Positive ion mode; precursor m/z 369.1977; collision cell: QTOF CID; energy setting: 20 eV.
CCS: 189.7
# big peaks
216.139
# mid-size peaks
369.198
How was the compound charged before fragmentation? [M+H]+. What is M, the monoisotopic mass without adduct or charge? 368.1900. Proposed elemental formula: C22H25FN2O2. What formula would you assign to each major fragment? 216.139 C14H18NO+. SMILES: CC(C(=O)NCc1ccccc1F)N1CC2(CCOCC2)c2ccccc21. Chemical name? 2-{1,2-dihydrospiro[indole-3,4'-oxan]-1-yl}-N-[(2-fluorophenyl)methyl]propanamide.
